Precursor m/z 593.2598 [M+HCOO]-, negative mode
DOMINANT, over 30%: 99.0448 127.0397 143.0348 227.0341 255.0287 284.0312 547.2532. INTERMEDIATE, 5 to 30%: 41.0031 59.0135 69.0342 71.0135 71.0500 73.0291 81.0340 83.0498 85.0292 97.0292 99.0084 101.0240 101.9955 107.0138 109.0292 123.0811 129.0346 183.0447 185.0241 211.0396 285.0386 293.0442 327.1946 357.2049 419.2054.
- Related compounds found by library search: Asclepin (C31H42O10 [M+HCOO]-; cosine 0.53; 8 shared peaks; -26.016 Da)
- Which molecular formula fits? C29H40O10
- Annotated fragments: 547.2532 C29H39O10-; 419.2054 C23H31O7-; 143.0348 C6H7O4-; 127.0397 C6H7O3-; 99.0448 C5H7O2-; 97.0292 C5H5O2-; 73.0291 C3H5O2-; 71.0500 C4H7O-
- Which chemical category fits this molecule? Steroids and steroid derivatives / Steroid lactones
- Structure, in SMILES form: CC1CC(O)C2(O)OC3CC4(C=O)C(CCC5C4CCC4(C)C(O)(C6=CC(=O)OC6)CCC54O)CC3OC2O1
- Which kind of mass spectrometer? Orbitrap ID-X, MSn scans merged into one pseudo-MS2
- Energy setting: merged NCE 20/30/40/60
